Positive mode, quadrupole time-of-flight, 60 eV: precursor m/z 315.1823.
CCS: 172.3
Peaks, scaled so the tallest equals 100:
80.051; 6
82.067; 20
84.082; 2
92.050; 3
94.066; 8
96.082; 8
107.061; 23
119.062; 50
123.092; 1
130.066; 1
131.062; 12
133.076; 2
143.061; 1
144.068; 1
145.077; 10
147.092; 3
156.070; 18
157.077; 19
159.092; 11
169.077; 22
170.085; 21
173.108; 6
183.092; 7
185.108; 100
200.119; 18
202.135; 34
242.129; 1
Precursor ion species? [M+H]+. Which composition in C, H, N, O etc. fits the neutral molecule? C17H22N4O2. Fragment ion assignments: 202.135 C12H16N3+; 185.108 C12H13N2+; 170.085 C11H10N2+; 169.077 C11H9N2+; 157.077 C10H9N2+; 119.062 C7H7N2+; 107.061 C6H7N2+; 82.067 C5H8N+. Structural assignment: c12ccccc1[nH]c(C1CCN(C(=O)CNC(=O)CC)CC1)n2.
